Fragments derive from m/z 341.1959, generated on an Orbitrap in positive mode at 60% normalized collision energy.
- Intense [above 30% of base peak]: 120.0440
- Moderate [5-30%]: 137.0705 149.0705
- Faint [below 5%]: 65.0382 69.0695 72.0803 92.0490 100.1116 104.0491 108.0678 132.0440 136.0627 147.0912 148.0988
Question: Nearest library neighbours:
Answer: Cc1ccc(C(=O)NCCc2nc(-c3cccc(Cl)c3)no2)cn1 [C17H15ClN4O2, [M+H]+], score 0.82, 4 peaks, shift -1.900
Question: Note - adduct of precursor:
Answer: [M+H]+
Question: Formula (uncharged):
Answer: C19H24N4O2
Question: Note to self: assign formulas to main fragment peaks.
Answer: 149.0705 C8H9N2O+; 137.0705 C7H9N2O+; 132.0440 C8H6NO+; 120.0440 C7H6NO+; 69.0695 C5H9+
Question: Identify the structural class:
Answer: Phenol ethers
Question: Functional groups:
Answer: benzene ring
Question: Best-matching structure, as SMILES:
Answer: N=C(N)c1ccc(OCCCCCOc2ccc(C(=N)N)cc2)cc1
Question: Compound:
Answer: pentamidine
